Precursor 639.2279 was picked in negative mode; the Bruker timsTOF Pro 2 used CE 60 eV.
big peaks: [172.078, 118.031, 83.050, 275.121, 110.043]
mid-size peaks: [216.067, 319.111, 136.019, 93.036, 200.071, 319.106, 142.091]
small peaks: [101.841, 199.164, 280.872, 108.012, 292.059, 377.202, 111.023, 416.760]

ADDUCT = [2M-H]-
NEUTRAL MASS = 320.1172
PRECURSOR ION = C32H33F2N4O8-
FORMULA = C16H17FN2O4
RDBE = 9
GROUPS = carboxylic acid; amide; benzene ring; aryl fluoride
SMILES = CCc1noc(CC)c1CC(=O)Nc1cc(C(=O)O)ccc1F
